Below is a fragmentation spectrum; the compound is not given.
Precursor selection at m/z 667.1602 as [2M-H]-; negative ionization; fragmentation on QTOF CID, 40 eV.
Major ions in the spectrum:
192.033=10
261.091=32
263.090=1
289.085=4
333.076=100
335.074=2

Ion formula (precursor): C30H29Cl2N8O6-
Identify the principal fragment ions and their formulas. 333.076 C15H14ClN4O3-, 261.091 C13H14ClN4-, 192.033 C9H7ClN3-
So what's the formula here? C15H15ClN4O3
Substructure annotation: carboxylic acid; amide; benzene ring; aryl chloride
Predicted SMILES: Cc1nc(C(=O)N(CC(=O)O)C2CC2)nn1-c1ccc(Cl)cc1
